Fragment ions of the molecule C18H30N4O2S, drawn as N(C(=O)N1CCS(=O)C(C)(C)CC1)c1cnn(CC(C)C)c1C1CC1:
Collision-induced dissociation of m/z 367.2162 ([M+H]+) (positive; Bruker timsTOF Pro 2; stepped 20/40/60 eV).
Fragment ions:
30-100%: 150.0669 [C7H8N3O+] / 162.0954 [C7H16NOS+] / 206.1294 [C11H16N3O+]
5-30%: 77.0065 [C2H5OS+] / 106.0326 [C3H8NOS+] / 122.0355 / 367.2167 [C18H31N4O2S+]
Ion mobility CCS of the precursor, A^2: 189.2
